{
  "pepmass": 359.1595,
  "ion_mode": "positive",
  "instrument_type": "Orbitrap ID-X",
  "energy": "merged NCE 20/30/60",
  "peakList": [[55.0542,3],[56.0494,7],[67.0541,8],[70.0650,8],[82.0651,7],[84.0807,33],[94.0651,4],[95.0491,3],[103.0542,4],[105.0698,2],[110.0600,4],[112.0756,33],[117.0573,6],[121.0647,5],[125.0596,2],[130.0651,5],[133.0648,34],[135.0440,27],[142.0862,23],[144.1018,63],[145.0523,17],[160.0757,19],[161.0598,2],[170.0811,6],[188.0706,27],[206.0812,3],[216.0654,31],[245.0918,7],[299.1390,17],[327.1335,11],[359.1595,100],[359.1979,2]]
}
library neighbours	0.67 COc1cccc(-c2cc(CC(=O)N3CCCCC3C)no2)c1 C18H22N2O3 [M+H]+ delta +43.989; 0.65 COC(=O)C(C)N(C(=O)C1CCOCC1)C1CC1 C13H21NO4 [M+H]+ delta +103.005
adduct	[M+H]+
formula	C19H22N2O5
fragments	144.1018 C7H14NO2+, 112.0756 C6H10NO+, 84.0807 C5H10N+
diagnostic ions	84.0807 = tetrahydropyridinium (piperidine type)
rdbe	10
smiles	COC(=O)C1CCN(C(=O)Cc2cc(-c3ccc(OC)cc3)on2)CC1
